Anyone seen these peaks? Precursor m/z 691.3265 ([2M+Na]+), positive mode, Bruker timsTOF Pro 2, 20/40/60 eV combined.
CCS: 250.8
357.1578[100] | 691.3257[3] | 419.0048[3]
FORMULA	C21H22N2O2
FRAGMENTS	357.1578 C21H22N2NaO2+
